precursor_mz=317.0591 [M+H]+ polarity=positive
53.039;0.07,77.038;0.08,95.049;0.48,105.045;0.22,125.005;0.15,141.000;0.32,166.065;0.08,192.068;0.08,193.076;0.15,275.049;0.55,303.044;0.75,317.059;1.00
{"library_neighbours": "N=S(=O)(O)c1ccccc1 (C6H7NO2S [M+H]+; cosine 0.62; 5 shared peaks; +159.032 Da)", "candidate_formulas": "C15H12N2O4S (+0.1 ppm), C9H18Cl2N4O2S (-2.9 ppm), C16H5FN6O (+3.0 ppm), C18H11F3S (-4.8 ppm); 41 CHNOPSFCl formulas within 5 ppm", "formula": "C15H12N2O4S", "fragments": "303.044 C14H11N2O4S+; 275.049 C13H11N2O3S+; 141.000 C6H5O2S+; 125.005 C6H5OS+; 77.038 C6H5+", "smiles": "COC(=O)c1ccc2c(ccn2S(=O)(=O)c2ccccc2)n1", "instrument": "Orbitrap ID-X", "collision_energy": "merged NCE 15/20/30/60"}
